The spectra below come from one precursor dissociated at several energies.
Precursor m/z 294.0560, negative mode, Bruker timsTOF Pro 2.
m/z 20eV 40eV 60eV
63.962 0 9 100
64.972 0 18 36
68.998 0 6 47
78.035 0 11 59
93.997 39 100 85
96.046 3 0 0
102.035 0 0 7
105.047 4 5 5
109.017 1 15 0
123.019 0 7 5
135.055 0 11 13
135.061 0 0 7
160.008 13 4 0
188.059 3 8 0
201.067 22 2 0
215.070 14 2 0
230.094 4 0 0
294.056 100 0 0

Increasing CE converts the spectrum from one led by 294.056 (C12H12N3O4S-) to one led by 63.962 (O2S-).
{"adduct": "[M-H]-", "fragments": "201.067 C11H9N2O2-; 160.008 C5H6NO3S-; 135.055 C7H7N2O-; 109.017 C5H3NO2-; 93.997 CH4NO2S-; 78.035 C5H4N-; 63.962 O2S-", "formula": "C12H13N3O4S", "smiles": "n1cccc(CNC(=O)c2coc(S(=O)(=O)NC)c2)c1"}
